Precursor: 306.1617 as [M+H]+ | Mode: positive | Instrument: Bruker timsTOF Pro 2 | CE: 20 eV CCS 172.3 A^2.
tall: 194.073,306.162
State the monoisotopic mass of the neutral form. 305.1540. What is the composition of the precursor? C16H21FN3O2+. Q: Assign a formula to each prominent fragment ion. 194.073 C9H9FN3O+. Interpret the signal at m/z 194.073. C9H9FN3O+. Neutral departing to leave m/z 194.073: C7H12O. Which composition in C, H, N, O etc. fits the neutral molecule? C16H20FN3O2. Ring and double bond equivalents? 8. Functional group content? methoxy, benzene ring, pyrimidine, aryl fluoride. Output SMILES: CCCC1(Nc2ncnc3c(F)c(OC)ccc23)CCOC1.
